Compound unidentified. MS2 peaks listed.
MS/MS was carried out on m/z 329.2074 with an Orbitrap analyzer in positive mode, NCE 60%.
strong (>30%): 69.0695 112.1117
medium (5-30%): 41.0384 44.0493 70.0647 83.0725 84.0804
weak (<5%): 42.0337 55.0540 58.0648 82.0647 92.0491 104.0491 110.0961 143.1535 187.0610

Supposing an [M+H]+ ion, M works out to 329.2074 - 1.0073 = 328.2001 Da.
Formula: C17H24N6O, -3.2 ppm, RDBE 9 (one of 13 candidates at 5 ppm).
Here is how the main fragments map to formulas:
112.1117 C7H14N+, loss of C10H11N5O
84.0804 C5H10N+, loss of C12H15N5O; tetrahydropyridinium (piperidine type)
69.0695 C5H9+, loss of C12H16N6O
44.0493 C2H6N+, loss of C15H19N5O
41.0384 C3H5+, loss of C14H20N6O
Parts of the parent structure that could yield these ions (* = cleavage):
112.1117 *C1CCN(C)CC1C
84.0804 *CN(C)CC(*)C
Result: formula C17H24N6O, SMILES c1cccc(-n2ncc(NC(=O)N(C)C3CCN(C)CC3C)n2)c1
